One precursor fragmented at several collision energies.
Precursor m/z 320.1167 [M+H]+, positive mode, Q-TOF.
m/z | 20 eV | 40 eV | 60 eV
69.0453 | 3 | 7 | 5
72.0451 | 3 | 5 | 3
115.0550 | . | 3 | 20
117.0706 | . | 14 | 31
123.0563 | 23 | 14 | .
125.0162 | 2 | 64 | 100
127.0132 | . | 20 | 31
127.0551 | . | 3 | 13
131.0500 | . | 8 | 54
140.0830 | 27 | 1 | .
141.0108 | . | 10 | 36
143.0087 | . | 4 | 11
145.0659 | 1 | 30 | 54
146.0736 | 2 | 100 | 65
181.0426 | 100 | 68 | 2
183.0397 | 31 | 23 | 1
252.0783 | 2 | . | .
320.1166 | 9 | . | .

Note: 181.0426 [C10H10ClO+] is the top peak at low CE, replaced by 125.0162 [C7H6Cl+] once the energy is high.
1. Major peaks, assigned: 181.0426 C10H10ClO+, 145.0659 C10H9O+, 141.0108 C7H6ClO+, 140.0830 C6H10N3O+, 131.0500 C9H7O+, 127.0551 C10H7+, 125.0162 C7H6Cl+, 117.0706 C9H9+
2. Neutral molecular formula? C16H18ClN3O2
3. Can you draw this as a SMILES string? O=C(CCn1cccn1)NC1CCCOc2cc(Cl)ccc21
